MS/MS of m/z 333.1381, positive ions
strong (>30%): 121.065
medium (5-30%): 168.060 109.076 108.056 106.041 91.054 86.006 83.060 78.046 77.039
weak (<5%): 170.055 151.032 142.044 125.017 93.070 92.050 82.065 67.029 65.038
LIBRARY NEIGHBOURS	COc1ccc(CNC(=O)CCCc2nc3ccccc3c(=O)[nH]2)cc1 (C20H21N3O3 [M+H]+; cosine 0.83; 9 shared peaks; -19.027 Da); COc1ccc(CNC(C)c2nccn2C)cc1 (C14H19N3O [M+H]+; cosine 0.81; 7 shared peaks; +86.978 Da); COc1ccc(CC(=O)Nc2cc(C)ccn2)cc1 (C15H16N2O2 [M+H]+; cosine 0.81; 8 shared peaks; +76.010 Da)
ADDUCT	[M+H]+
FORMULA	C16H20N4O2S
PRECURSOR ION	C16H21N4O2S+
FRAGMENTS	168.060 C7H10N3S+; 121.065 C8H9O+; 91.054 C7H7+; 78.046 C6H6+; 77.039 C6H5+
GROUPS	amide; methoxy; thioether; benzene ring; pyrimidine
SMILES	COc1ccc(CNC(=O)C(C)Sc2nc(C)cc(N)n2)cc1
INSTRUMENT	Bruker timsTOF Pro 2
COLLISION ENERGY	60 eV
CCS	183.5
